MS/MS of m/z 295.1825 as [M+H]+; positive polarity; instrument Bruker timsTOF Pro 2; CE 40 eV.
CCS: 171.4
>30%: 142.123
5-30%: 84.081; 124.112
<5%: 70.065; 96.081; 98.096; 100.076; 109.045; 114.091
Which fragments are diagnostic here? 100.076 = methylene-morpholinium
So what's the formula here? C16H23FN2O2
What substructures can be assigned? amide, tertiary amine, benzene ring, morpholine, aryl fluoride
Connectivity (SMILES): CC1CN(C(C)C(=O)NCc2ccccc2F)CC(C)O1
